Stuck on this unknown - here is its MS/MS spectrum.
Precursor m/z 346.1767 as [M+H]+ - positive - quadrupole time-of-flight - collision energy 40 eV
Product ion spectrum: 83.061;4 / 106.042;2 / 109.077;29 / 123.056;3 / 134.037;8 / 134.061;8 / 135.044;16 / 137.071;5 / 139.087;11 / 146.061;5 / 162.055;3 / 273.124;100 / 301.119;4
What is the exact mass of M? 345.1689. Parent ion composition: C18H24N3O4+. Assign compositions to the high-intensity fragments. 273.124 C15H17N2O3+, 135.044 C8H7O2+, 109.077 C6H9N2+. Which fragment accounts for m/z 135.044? C8H7O2+. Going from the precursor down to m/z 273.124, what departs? C3H7NO. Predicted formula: C18H23N3O4. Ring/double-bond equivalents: 9. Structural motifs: amide, benzene ring. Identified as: N-ethyl-3-methyl-2-{[5-(oxan-3-yl)-1,3,4-oxadiazol-2-yl]methoxy}benzamide. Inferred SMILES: CCNC(=O)c1cccc(C)c1OCc1nnc(C2CCCOC2)o1.
